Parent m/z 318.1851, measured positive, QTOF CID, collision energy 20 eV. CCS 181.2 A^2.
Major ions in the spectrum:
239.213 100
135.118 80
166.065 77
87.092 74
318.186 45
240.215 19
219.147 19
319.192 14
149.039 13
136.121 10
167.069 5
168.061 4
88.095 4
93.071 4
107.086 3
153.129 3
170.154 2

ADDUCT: [M+H]+
FORMULA: C14H27N3O3S
SMILES: NS(=O)(=O)N1CCN(C(=O)CCCC2CCCCC2)CC1
